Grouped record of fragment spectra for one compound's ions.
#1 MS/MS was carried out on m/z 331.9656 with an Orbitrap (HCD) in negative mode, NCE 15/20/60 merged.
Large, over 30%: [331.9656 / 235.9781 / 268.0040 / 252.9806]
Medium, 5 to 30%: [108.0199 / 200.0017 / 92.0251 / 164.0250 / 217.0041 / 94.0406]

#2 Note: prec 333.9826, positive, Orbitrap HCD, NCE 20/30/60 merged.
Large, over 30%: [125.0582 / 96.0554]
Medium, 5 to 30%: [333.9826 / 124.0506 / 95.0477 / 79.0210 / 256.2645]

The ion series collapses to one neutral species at 332.9729 from 331.9656 as [M-H]-, 332.9753 from 333.9826 as [M+H]+.
1. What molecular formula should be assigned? C11H9Cl2N3O3S
2. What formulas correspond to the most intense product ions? from the [M+H]+ precursor, 125.0582 C5H7N3O+, 124.0506 C5H6N3O+, 96.0554 C4H6N3+, 95.0477 C4H5N3+
3. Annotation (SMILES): COc1nccnc1NS(=O)(=O)c1cccc(Cl)c1Cl
